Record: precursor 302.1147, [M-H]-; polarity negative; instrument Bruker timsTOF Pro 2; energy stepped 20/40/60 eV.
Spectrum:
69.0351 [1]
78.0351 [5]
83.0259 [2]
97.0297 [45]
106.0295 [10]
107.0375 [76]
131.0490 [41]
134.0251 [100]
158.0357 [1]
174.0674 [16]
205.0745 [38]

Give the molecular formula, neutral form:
C15H17N3O4
What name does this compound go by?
1-hydroxy-N-{4-[(5-methyl-1,2,4-oxadiazol-3-yl)methoxy]phenyl}cyclobutane-1-carboxamide
Resolved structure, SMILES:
Cc1nc(COc2ccc(NC(=O)C3(O)CCC3)cc2)no1
